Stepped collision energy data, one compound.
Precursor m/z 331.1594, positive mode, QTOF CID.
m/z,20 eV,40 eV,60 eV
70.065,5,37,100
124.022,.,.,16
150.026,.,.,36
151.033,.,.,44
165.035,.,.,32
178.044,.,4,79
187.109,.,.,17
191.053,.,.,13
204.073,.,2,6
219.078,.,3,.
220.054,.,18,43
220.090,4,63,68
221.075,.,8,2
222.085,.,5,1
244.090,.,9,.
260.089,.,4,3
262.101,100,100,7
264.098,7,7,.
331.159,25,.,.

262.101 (C13H16N3OS+) is most intense at low collision energy but is overtaken by 70.065 (C4H8N+) at high collision energy.
Precursor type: [M+H]+
Can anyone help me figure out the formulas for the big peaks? 262.101 C13H16N3OS+, 220.090 C11H14N3S+, 220.054 C10H10N3OS+, 178.044 C8H8N3S+, 151.033 C7H7N2S+, 150.026 C7H6N2S+, 70.065 C4H8N+
Which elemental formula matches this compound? C17H22N4OS
Identify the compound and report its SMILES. c1(N2CCCC2)nc2ccc(NC(=O)CC3CCCN3)cc2s1
